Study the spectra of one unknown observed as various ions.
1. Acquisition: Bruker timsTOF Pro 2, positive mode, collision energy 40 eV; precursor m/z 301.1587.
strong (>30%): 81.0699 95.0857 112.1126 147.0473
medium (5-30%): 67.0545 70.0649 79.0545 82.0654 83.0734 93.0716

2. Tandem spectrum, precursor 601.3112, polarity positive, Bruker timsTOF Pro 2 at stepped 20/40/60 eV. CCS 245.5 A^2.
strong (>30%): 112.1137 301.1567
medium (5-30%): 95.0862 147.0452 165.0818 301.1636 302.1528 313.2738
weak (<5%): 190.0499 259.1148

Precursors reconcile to 300.1514 from 301.1587 as [M+H]+; 300.1520 from 601.3112 as [2M+H]+.
FORMULA: C14H24N2O3S
FRAGMENTS: from the [M+H]+ precursor, 147.0473 C6H11O2S+; 112.1126 C7H14N+; 95.0857 C7H11+; 81.0699 C6H9+; 67.0545 C5H7+
SMILES: O=C(NCC1CCS(=O)(=O)CC1)NCC1(C2CC2)CC1
